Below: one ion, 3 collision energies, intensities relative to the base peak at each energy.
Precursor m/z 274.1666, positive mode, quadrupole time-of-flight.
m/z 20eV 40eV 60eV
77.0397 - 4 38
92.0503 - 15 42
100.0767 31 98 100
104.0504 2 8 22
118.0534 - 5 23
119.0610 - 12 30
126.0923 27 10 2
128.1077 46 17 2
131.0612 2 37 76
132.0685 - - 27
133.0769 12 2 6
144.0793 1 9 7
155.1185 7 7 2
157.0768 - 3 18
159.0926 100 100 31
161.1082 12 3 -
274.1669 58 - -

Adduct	[M+H]+
Fragments	128.1077 C7H14NO+; 126.0923 C7H12NO+; 100.0767 C5H10NO+; 77.0397 C6H5+
Formula	C14H19N5O
Smiles	n1nnc(CCCN2CCOCC2)n1-c1ccccc1
